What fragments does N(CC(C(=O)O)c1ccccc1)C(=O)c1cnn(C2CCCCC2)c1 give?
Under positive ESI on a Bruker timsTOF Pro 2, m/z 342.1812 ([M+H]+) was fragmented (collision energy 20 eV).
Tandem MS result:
95.024	6
177.103	100
195.113	15
296.176	3
324.172	15
342.182	12
